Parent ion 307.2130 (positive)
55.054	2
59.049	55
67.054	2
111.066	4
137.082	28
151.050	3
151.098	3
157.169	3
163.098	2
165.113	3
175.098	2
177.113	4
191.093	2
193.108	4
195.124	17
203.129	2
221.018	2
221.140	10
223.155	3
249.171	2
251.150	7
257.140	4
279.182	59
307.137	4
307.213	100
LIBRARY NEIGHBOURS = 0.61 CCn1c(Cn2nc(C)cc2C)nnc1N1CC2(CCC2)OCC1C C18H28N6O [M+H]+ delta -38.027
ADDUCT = [M+H]+
FORMULA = C16H26N4O2
SMILES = COCCn1c(C2CCC2)nnc1N1CCOC2(CCC2)C1
INSTRUMENT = Orbitrap ID-X
COLLISION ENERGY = NCE 20/45/60 merged
